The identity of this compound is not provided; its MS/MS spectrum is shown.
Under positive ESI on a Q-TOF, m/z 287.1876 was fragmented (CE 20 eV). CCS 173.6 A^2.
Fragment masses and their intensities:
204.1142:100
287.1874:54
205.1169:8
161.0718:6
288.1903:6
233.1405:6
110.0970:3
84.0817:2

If [M+H]+ is correct, the neutral compound is 287.1876 - 1.0073 = 286.1803 Da.
Candidate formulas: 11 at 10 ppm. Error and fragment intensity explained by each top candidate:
C16H22N4O +3.4 ppm, 88%
C16H30S2 +5.0 ppm, 5%
C9H19FN10 +8.8 ppm, 3%
With C16H22N4O, the peak at m/z 204.1142 becomes C11H14N3O+; with C16H30S2 it stays unassigned.
Record: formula C16H22N4O; mass accuracy +3.4 ppm; RDBE 8; chosen by fragment support.
Can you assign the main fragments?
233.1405 C12H17N4O+, loss of C4H6
204.1142 C11H14N3O+, loss of C5H9N
161.0718 C9H9N2O+, loss of C7H14N2
110.0970 C7H12N+, loss of C9H11N3O
Conclusion: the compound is C1CC1c1nc(C)ncc1C(=O)NCCN1CC=CCC1, formula C16H22N4O.
